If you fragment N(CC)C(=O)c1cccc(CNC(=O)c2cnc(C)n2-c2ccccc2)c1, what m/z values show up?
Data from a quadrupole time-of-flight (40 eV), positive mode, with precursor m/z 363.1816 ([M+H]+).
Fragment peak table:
* 91.0543 -> 12
* 116.0499 -> 2
* 118.0653 -> 5
* 119.0494 -> 45
* 157.0768 -> 4
* 159.0919 -> 22
* 162.0918 -> 4
* 185.0714 -> 100
* 204.0812 -> 14
* 206.0964 -> 7
* 247.1233 -> 5
* 275.1180 -> 4
* 318.1241 -> 40
CCS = 188.6
